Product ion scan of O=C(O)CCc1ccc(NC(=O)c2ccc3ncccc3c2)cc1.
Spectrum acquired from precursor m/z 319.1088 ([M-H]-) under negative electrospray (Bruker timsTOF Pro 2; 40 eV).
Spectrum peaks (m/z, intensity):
Peak	mz	Intensity
1	118.0274	0.07
2	118.0640	0.09
3	128.0510	1.00
4	147.0472	0.09
5	170.0618	0.03
6	170.0694	0.03
7	190.0486	0.05
8	204.0770	0.03
9	247.0841	0.12
10	273.1019	0.18
11	273.1107	0.04
12	319.1115	0.06
